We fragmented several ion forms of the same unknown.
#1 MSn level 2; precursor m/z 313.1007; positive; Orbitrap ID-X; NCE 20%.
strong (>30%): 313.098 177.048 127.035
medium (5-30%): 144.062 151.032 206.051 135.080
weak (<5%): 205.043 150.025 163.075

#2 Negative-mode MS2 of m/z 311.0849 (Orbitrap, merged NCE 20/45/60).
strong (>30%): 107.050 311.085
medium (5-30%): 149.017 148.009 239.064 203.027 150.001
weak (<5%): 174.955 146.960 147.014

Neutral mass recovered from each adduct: 312.0934 from 313.1007 as [M+H]+; 312.0922 from 311.0849 as [M-H]-.
{"formula": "C17H16N2O2S", "fragments": "from the [M-H]- precursor, 239.064 C14H11N2S-; 203.027 C10H7N2OS-; 149.017 C7H5N2S-; 148.009 C7H4N2S-; 107.050 C7H7O-", "smiles": "Cc1ccccc1OC(C)C(=O)Nc1nc2ccccc2s1"}
